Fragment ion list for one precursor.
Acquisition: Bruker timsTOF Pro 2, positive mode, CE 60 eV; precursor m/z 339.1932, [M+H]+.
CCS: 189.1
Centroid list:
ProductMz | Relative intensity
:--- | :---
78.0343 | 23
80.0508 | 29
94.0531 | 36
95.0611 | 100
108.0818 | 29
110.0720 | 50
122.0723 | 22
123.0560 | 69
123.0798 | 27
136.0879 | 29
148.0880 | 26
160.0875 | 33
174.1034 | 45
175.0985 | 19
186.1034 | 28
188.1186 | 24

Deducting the [M+H]+ adduct from the precursor gives 339.1932 - 1.0073 = 338.1859 Da.
Accurate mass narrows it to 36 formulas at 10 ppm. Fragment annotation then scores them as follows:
C18H22N6O +1.2 ppm, 100%
C15H23FN6O2 -2.2 ppm, 100%
C17H26N2O5 +5.2 ppm, 100%
While C18H22N6O and C17H26N2O5 explain an equal share of the peaks, the assignment goes to C18H22N6O (+1.2 ppm, RDBE 11).
Subformula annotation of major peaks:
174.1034 C10H12N3+, loss of C8H11N3O
160.0875 C9H10N3+, loss of C9H13N3O
136.0879 C7H10N3+, loss of C11H13N3O
123.0560 C6H7N2O+, loss of C12H16N4
110.0720 C5H8N3+, loss of C13H15N3O
108.0818 C7H10N+, loss of C11H13N5O
95.0611 C5H7N2+, loss of C13H16N4O
94.0531 C5H6N2+, loss of C13H17N4O
80.0508 C5H6N+, loss of C13H17N5O
Suggested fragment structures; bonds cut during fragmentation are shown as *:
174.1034 *C(c1nc(C2CC2)n[nH]1)C(*)C1CC1
136.0879 *CC(*)c1nc(C2CC2)n[nH]1
123.0560 *C(=O)c1cnnc(C)c1
110.0720 *c1nc(C2CC2)n[nH]1
The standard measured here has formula C18H22N6O and structure Cc1cc(C(=O)N2CC(c3nc(C4CC4)n[nH]3)C(C3CC3)C2)cnn1.
